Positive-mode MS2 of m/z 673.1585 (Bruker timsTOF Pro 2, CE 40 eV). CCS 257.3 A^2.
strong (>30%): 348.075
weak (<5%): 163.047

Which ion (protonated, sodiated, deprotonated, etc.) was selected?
[2M+Na]+
What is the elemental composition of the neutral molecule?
C12H15N5O4S
